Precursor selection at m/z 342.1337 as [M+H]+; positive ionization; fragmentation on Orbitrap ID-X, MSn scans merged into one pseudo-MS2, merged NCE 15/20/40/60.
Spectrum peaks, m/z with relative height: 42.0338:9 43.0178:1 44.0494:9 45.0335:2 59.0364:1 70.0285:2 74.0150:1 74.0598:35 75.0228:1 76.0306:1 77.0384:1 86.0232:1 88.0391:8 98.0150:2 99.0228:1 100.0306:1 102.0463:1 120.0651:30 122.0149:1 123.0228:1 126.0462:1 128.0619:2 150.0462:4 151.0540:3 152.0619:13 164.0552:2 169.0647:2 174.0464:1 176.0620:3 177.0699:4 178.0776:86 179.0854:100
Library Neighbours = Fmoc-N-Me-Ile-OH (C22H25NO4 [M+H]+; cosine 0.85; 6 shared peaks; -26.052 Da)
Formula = C19H19NO5
Smiles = COCC(NC(=O)OCC1c2ccccc2-c2ccccc21)C(=O)O
Name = Fmoc-O-methyl-D-Ser
